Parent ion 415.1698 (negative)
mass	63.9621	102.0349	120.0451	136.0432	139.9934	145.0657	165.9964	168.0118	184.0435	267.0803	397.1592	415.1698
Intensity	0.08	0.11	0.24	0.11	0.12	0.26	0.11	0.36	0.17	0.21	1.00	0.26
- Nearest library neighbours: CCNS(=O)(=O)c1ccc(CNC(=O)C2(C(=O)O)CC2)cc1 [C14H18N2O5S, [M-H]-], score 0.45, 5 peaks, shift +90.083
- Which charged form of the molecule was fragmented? [M-H]-
- Monoisotopic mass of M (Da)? 416.1770
- Which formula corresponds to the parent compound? C22H28N2O4S
- What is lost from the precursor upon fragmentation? H2O (water) to 397.1592
- Substructures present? amide, alcohol, sulfonamide, benzene ring
- Connectivity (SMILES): CCN(CC)S(=O)(=O)c1ccc(CNC(=O)C2(O)CCc3ccccc3C2)cc1
- Instrument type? Orbitrap ID-X, MSn scans merged into one pseudo-MS2
- Energy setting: merged NCE 20/30/40/60
